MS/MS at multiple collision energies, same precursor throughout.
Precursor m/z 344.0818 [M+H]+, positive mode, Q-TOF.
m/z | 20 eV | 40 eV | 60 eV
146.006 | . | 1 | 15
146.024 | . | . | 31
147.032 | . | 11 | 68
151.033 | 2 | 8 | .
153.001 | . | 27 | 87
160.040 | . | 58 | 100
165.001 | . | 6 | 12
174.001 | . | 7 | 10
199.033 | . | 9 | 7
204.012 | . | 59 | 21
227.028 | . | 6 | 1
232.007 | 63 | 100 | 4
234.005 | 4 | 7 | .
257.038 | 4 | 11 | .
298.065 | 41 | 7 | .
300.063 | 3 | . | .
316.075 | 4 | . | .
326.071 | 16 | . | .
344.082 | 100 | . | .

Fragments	326.071 C15H12N5O2S+, 232.007 C11H6NO3S+, 204.012 C10H6NO2S+, 146.006 C8H4NS+
Formula	C15H13N5O3S
Smiles	Cc1c(NC(=O)c2csc(-c3ccc4c(c3)OCO4)n2)nnn1C
Name	2-(1,3-dioxaindan-5-yl)-N-(1,5-dimethyl-1H-1,2,3-triazol-4-yl)-1,3-thiazole-4-carboxamide
